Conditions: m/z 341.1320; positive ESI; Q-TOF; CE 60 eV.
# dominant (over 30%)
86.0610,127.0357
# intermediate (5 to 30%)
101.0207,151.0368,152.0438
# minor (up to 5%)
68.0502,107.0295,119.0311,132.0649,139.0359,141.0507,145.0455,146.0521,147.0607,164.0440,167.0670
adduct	[M+H]+
formula	C16H18F2N2O4
smiles	N1(C(=O)NC2CC(c3cc(F)cc(F)c3)C2)CCOC(C(=O)O)C1
